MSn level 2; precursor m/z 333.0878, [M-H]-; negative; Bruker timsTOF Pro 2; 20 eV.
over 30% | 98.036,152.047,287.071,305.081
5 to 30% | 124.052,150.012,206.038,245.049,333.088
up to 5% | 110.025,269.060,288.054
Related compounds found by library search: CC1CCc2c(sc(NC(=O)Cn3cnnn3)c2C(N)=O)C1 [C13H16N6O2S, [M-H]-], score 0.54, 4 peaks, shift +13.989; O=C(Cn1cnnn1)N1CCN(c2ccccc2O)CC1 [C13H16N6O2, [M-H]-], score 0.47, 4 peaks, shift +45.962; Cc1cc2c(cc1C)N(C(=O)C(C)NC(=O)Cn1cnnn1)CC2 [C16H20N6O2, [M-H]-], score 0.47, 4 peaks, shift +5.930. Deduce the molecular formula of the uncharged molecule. C14H15ClN6O2. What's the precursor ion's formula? C14H14ClN6O2-. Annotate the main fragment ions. 245.049 C13H10ClN2O-, 206.038 C11H9ClNO-, 150.012 C8H5ClN-, 110.025 C5H4NO2-. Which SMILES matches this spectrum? n1(CC(=O)NC(C)C(=O)N2Cc3ccc(Cl)cc3C2)cnnn1.
